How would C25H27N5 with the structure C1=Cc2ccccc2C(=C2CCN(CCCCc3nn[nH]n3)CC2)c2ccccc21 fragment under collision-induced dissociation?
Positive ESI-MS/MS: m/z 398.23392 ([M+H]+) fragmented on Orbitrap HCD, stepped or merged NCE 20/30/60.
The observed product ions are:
328.20622;100
84.08049;92
398.23460;57
97.07572;52
55.02887;33
370.22805;31
286.15973;28
191.08568;27
140.11798;26
99.09136;25
70.06485;24
96.08049;22
